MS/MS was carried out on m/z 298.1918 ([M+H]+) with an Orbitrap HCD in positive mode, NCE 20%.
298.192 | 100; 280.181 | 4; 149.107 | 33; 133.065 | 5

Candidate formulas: C10H25ClFN7 (+0.4 ppm), C18H23N3O (+1.4 ppm), C15H24FN3O2 (-2.5 ppm), C8H21F2N9O (+2.7 ppm); 8 CHNOPSFCl formulas within 5 ppm
Chemical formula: C18H23N3O
What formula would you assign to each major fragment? 280.181 C18H22N3+; 149.107 C9H13N2+; 133.065 C9H9O+
Substructures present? amide, benzene ring, imidazole
Deduced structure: Cc1ccc(C)c(C(=O)NCC2CCCn3cc(C)nc32)c1
